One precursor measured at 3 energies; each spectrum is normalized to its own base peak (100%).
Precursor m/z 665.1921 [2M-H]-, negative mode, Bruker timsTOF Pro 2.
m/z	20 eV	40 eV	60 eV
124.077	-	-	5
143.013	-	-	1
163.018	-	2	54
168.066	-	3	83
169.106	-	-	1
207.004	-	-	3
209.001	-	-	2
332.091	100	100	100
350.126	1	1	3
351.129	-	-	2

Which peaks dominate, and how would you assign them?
332.091 C15H14F4NO3-, 168.066 C8H10NO3-, 163.018 C7H3F4-
Suggest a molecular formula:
C15H15F4NO3
Write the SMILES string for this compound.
O=C(NC1CCC(C(=O)O)CC1)c1ccc(F)cc1C(F)(F)F
